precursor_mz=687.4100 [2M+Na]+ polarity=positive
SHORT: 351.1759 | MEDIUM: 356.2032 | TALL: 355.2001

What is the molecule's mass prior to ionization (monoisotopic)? 332.2100
Neutral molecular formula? C19H28N2O3
Instrument: Bruker timsTOF Pro 2
Which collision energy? 40 eV
Collision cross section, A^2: 269.9
